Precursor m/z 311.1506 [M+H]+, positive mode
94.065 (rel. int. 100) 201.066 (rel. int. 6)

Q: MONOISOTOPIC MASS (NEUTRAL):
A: 310.1430
Q: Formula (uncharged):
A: C17H18N4O2
Q: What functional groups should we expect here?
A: amide, benzene ring, pyrimidine
Q: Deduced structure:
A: Cn1cccc1CNC(=O)CCc1nc(=O)c2ccccc2[nH]1
Q: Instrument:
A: Orbitrap ID-X
Q: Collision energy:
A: 20% (normalized)
